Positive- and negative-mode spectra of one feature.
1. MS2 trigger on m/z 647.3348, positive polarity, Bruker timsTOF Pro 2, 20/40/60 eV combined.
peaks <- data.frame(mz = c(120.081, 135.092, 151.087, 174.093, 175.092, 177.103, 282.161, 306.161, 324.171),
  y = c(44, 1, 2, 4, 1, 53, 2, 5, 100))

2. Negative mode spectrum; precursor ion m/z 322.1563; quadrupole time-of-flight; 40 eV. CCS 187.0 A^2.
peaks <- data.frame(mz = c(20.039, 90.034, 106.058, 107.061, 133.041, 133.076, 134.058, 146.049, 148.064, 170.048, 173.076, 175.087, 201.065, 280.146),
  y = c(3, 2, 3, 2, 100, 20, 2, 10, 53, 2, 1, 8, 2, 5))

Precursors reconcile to 323.1638 from 647.3348 as [2M+H]+, 323.1636 from 322.1563 as [M-H]-.
{"formula": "C19H21N3O2", "fragments": "from the [M-H]- precursor, 175.087 C10H11N2O-, 148.064 C8H8N2O-, 146.049 C8H6N2O-, 133.076 C8H9N2-, 133.041 C7H5N2O-", "smiles": "CC(=O)Nc1cccc(NC2CCN(c3ccc(C)cc3)C2=O)c1"}
